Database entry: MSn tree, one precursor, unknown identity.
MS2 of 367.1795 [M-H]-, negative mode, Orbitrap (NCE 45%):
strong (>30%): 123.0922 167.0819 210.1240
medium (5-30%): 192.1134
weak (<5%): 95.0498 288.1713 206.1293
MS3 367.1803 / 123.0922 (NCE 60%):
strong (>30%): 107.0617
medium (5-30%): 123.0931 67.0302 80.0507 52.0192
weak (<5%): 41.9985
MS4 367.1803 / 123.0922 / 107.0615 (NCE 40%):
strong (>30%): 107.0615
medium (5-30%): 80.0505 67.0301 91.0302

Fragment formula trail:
C17H27N4O3S-, minus C10H16N2O3S gives C7H11N2-, minus CH4 gives C6H7N2-
{"formula": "C17H28N4O3S", "smiles": "CN=S1(=O)CCC2(CC1)CN(C(=O)c1nc[nH]c1C(C)(C)C)CCO2"}
